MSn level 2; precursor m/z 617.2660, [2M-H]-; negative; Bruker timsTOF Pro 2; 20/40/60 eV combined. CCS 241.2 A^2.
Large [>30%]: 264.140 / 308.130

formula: C19H19NO3
precursor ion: C38H37N2O6-
smiles: CC(C(=O)O)c1cccc(NC(=O)c2cccc3c2CCC3)c1
name: 2-[3-(2,3-dihydro-1H-indene-4-amido)phenyl]propanoic acid
